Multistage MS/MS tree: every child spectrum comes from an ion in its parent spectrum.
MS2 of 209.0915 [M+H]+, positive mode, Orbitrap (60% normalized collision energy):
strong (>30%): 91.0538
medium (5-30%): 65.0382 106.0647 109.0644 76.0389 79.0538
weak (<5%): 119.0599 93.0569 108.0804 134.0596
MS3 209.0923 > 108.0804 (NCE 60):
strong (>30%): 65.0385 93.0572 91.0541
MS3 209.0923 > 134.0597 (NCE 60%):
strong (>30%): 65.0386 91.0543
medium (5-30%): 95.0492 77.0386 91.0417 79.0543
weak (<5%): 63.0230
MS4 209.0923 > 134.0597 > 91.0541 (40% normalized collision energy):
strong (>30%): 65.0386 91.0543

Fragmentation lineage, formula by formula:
C10H13N2O3+ -(C3H3NO3)-> C7H10N+
C10H13N2O3+ -(C2H5NO2)-> C8H8NO+ -(CHNO)-> C7H7+
formula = C10H12N2O3
smiles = Cc1cccc(NC(=O)NCC(=O)O)c1
